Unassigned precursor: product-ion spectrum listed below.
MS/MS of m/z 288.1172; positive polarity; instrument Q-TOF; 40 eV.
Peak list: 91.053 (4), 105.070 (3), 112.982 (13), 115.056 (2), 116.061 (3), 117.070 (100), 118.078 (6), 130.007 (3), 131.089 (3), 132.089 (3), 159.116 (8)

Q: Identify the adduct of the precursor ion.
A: [M+H]+
Q: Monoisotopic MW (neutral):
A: 287.1092
Q: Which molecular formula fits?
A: C15H17N3OS
Q: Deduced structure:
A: CC1CCCc2ccccc2C1NC(=O)c1cnsn1
